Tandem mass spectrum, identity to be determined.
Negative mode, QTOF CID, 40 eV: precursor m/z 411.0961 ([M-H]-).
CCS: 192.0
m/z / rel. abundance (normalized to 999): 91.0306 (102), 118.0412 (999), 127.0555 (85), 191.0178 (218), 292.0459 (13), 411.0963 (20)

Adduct [M-H]- -> M = 411.0961 + 1.0073 = 412.1034 Da
formula_candidates=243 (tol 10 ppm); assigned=C20H20N4O2S2; error=+1.5 ppm; rdbe=13
Interpreting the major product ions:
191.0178 C10H7O2S-, loss of C10H12N4S
127.0555 C10H7-, loss of C10H12N4O2S2
118.0412 C6H4N3-, loss of C14H15NO2S2
Fragments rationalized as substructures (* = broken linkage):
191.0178 *S(=O)(=O)c1cccc2ccccc12
127.0555 *c1cccc2ccccc12
118.0412 *c1nnc2ccccn12
Taken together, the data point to N-[3-(methylsulfanyl)-1-{[1,2,4]triazolo[4,3-a]pyridin-3-yl}propyl]naphthalene-1-sulfonamide (C20H20N4O2S2; CSCCC(NS(=O)(=O)c1cccc2ccccc12)c1nnc2ccccn12).
